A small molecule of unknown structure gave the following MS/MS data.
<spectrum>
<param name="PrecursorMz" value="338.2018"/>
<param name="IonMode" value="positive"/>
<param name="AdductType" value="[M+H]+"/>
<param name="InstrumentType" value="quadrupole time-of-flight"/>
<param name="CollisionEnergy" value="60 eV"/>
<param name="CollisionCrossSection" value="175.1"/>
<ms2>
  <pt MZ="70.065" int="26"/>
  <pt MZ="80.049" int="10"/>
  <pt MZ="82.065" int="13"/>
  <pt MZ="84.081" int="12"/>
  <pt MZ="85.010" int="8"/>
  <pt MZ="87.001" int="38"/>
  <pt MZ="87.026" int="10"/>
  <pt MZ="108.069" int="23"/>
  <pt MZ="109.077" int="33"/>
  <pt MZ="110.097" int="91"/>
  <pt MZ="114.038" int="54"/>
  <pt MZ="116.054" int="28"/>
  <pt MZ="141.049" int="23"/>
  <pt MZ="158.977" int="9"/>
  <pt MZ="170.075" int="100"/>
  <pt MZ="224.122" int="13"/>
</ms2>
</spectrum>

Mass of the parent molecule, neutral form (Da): 337.1936. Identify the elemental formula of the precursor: C16H28N5OS+. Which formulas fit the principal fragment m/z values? 170.075 C7H12N3S+, 110.097 C7H12N+, 109.077 C6H9N2+, 87.001 C2H3N2S+, 70.065 C4H8N+. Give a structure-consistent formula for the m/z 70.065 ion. C4H8N+. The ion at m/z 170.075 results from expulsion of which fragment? C9H16N2O. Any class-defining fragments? 84.081 = tetrahydropyridinium (piperidine type), 70.065 = pyrrolinium (proline/pyrrolidine immonium). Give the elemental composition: C16H27N5OS. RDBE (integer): 6. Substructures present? amide; tertiary amine; aniline nitrogen; piperidine; pyrrolidine. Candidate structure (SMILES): CC(C)(C)c1nsc(N2CCC(N3CCCC3C(N)=O)CC2)n1. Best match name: 1-[1-(3-tert-butyl-1,2,4-thiadiazol-5-yl)piperidin-4-yl]pyrrolidine-2-carboxamide.
